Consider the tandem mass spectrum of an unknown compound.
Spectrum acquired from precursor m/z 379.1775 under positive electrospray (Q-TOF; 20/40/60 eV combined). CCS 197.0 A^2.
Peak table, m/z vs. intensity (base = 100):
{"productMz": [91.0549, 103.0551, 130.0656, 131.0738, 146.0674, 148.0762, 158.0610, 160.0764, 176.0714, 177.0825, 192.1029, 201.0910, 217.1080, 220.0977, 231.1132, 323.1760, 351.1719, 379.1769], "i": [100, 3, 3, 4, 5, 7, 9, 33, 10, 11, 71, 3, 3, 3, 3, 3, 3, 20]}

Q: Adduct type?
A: [M+H]+
Q: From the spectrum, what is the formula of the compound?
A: C21H22N4O3
Q: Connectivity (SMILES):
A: COc1cc2c(cc1OC)CN(C(=O)c1cn(Cc3ccccc3)nn1)CC2
